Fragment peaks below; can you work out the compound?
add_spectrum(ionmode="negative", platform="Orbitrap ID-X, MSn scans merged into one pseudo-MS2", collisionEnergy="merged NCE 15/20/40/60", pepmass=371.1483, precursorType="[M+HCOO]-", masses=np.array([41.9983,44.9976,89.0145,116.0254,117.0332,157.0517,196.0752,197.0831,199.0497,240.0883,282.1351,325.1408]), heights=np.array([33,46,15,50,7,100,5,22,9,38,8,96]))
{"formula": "C16H18N6O2", "name": "2-[7-(3-CYCLOPROPYL-1,2,4-OXADIAZOL-5-YL)-[1,2,4]TRIAZOLO[4,3-A]PYRIDIN-3-YL]-N-(PROPAN-2-YL)ACETAMIDE", "smiles": "CC(C)NC(=O)Cc1nnc2cc(-c3nc(C4CC4)no3)ccn12"}
